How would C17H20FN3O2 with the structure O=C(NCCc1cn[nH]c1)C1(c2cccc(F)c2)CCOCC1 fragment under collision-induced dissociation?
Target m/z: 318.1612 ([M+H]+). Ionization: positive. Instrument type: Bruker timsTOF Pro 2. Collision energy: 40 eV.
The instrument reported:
-----
109.046: 0.67 "C7H6F+"
121.046: 0.10 "C8H6F+"
123.061: 0.28 "C8H8F+"
135.061: 0.37 "C9H8F+"
146.053: 0.21 "C10H7F+"
149.077: 1.00 "C10H10F+"
161.077: 0.40 "C11H10F+"
179.088: 0.18 "C11H12FO+"
-----
